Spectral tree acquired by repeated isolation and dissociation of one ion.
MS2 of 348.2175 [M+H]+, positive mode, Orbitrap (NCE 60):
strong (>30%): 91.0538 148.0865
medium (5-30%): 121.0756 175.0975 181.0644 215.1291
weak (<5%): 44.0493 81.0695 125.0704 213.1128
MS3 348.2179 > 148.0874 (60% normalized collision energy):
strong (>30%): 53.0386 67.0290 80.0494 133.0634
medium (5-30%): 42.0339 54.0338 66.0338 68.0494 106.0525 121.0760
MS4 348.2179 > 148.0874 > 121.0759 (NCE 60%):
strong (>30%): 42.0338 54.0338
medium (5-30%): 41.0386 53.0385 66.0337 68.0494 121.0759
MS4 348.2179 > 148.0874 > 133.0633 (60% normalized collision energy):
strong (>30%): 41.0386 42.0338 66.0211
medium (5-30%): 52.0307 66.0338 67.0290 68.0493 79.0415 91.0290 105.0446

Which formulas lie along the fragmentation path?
C21H26N5+ -(C13H16N2)-> C8H10N3+ -(CHN)-> C7H9N2+
C21H26N5+ -(C13H16N2)-> C8H10N3+ -(CH3)-> C7H7N3+
- Deduce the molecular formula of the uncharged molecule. C21H25N5
- Structure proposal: Cc1cc(N2CC3CN(Cc4ccccc4)CC3C2)n2nc(C)cc2n1
